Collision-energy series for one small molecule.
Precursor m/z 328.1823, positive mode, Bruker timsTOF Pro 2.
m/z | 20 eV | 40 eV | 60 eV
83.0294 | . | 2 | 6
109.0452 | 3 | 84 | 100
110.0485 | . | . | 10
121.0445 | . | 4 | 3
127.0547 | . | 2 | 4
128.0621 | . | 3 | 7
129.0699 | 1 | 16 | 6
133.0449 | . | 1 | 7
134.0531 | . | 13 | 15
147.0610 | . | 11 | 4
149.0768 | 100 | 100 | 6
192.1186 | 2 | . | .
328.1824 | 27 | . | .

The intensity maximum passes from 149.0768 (C10H10F+) at low energy to 109.0452 (C7H6F+) at high energy.
{"adduct": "[M+H]+", "formula": "C19H22FN3O", "smiles": "c1ccc(CNC(=O)CN(C)C(c2ccc(F)cc2)C2CC2)cn1"}
